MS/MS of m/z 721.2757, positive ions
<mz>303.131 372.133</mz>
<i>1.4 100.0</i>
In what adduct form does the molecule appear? [2M+Na]+. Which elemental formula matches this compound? C17H20FN3O4. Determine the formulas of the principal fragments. 372.133 C17H20FN3NaO4+. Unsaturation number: 9. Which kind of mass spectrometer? Bruker timsTOF Pro 2. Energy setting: 20/40/60 eV combined. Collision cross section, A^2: 254.3.
